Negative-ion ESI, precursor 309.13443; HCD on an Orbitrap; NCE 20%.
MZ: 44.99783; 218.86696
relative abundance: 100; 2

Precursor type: [M+HCOO]-
Enter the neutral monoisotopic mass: 264.1362
Formula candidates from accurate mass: C15H20O4 (+0.3 ppm), C13H22F2OS (+1.1 ppm), C12H21FO5 (-4.1 ppm), C16H16N4 (-4.8 ppm); 8 CHNOPSFCl formulas within 5 ppm
Give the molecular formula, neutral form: C15H20O4
Name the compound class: Prenol lipids / Diterpenoids
What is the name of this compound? Dehydromelitensin
Structure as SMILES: C=CC1(C)CC(O)C2C(=C)C(=O)OC2C1C(=C)CO
Biological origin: Centaurea aspera, Onopordum myriacanthum, Onopordum corymbosum, among others
